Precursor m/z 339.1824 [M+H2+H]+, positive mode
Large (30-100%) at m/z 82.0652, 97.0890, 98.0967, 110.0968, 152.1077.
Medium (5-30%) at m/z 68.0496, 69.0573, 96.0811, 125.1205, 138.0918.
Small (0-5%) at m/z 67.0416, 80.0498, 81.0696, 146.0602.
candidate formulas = C18H25ClN2O2 (-2.9 ppm), C15H25FO7 (+3.1 ppm), C17H30Cl2O2 (-8.4 ppm); 43 CHNOPSFCl formulas within 10 ppm
formula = C18H25ClN2O2
precursor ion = C18H28ClN2O2+
fragments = 152.1077 C9H14NO+; 125.1205 C8H15N+; 110.0968 C7H12N+; 98.0967 C6H12N+; 97.0890 C6H11N+; 96.0811 C6H10N+; 82.0652 C5H8N+; 69.0573 C4H7N+
smiles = CC(C(=O)Nc1cccc(Cl)c1)N1CCC2(CCOCC2)CC1
name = N-(3-chlorophenyl)-2-{3-oxa-9-azaspiro[5.5]undecan-9-yl}propanamide
instrument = Bruker timsTOF Pro 2
collision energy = 60 eV
ccs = 174.9
